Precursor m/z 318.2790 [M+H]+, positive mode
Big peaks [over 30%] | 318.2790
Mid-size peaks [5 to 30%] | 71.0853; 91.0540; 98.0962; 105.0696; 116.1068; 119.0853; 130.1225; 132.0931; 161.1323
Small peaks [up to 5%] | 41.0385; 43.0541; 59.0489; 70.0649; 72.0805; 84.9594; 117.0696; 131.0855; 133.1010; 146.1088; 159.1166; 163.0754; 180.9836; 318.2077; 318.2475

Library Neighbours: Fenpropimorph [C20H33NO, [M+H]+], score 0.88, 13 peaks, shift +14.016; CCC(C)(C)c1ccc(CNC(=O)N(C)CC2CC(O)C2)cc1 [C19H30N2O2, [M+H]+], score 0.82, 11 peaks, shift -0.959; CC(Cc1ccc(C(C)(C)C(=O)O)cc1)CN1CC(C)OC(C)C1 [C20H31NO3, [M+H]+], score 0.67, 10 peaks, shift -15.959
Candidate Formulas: C21H35NO (-0.4 ppm), C18H36FNO2 (-4.0 ppm), C14H32FN7 (+4.4 ppm)
Formula: C21H35NO
Fragments: 161.1323 C12H17+, 132.0931 C10H12+, 130.1225 C7H16NO+, 116.1068 C6H14NO+, 98.0962 C6H12N+
Diagnostic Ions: 91.0540 = benzyl/tropylium
Class: Benzene and substituted derivatives / Phenylpropanes
Name: Amorolfine
Smiles: CCC(C)(C)c1ccc(CC(C)CN2CC(C)OC(C)C2)cc1
Instrument: Orbitrap ID-X
Collision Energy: stepped or merged NCE 20/45/60
